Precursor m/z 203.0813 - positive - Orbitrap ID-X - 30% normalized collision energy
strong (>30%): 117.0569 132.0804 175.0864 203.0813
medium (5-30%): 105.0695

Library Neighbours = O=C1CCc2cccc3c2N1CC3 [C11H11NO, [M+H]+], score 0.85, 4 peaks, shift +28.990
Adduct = [M+H-H2O]+
Candidate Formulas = C11H12N2O3 (-0.9 ppm), C6H13ClN6O (+3.0 ppm), C6H12F4N2O2 (+5.0 ppm); 4 CHNOPSFCl formulas within 5 ppm
Formula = C11H12N2O3
Fragments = 175.0864 C10H11N2O+; 132.0804 C9H10N+; 117.0569 C8H7N+
Smiles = Cc1c(C(=O)O)cccc1N1CCNC1=O
